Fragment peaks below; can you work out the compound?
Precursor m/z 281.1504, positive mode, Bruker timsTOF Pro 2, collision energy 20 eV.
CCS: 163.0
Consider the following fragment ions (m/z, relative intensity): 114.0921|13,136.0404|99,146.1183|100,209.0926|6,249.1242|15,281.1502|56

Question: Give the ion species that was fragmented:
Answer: [M+H]+
Question: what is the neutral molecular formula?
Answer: C14H20N2O4
Question: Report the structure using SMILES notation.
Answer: COCC1CC(OC)CN1C(=O)c1ccc(C)[nH]c1=O
